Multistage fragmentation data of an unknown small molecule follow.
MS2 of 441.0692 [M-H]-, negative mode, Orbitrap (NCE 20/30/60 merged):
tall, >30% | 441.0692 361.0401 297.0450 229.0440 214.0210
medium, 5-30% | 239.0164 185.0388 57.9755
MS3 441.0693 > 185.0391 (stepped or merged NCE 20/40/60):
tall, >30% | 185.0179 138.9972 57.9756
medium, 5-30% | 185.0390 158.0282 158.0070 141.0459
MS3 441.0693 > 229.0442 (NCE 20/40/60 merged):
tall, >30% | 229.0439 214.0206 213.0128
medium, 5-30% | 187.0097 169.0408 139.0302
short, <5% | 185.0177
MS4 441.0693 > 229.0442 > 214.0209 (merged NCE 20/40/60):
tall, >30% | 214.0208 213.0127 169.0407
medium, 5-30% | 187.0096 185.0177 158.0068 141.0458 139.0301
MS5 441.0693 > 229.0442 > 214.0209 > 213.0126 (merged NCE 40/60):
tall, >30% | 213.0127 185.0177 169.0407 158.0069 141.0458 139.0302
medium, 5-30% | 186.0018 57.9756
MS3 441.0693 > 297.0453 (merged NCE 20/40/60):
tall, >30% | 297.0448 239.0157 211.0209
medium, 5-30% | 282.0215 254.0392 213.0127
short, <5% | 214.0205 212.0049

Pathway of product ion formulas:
C20H17N4O4S2- -(C13H8N2O2S)-> C7H9N2O2S-
C20H17N4O4S2- -(C8H8N2O3S)-> C12H9N2OS- -(CH3)-> C11H6N2OS- -(H)-> C11H5N2OS-
FORMULA	C20H18N4O4S2
SMILES	CCOC(=O)Cc1csc(NC(=O)c2sc3nc4ccc(OC)cc4cc3c2N)n1
NAME	ethyl (2-{[(3-amino-6-methoxythieno[2,3-b]quinolin-2-yl)carbonyl]amino}-1,3-thiazol-4-yl)acetate
